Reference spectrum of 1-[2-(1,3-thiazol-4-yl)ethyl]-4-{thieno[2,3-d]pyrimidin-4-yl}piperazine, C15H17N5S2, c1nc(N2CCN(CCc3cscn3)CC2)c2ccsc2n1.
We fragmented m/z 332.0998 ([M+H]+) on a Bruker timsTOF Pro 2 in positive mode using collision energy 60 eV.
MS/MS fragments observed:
85.0114:10%
110.0065:7%
112.0224:36%
135.0017:100%
151.0329:17%
176.0281:8%
178.0440:83%
204.0597:26%
